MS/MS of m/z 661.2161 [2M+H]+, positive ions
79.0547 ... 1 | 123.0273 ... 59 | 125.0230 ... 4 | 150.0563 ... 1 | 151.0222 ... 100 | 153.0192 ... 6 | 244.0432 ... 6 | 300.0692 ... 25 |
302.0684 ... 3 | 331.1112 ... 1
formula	C17H18N2O3S
smiles	CNC(=O)c1ccc(OC)c(NC(=O)c2sccc2C2CC2)c1
instrument	Bruker timsTOF Pro 2
collision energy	60 eV
ccs	239.2
